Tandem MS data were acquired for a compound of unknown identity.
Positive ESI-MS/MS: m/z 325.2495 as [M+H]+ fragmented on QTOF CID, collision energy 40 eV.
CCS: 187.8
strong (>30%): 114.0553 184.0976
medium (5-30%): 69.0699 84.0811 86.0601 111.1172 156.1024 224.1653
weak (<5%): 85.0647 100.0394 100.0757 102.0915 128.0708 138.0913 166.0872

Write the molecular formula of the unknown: C18H32N2O3. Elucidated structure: O=C(CCC(=O)N(C)C(C)C1CCCCC1)N1CCC(O)CC1.
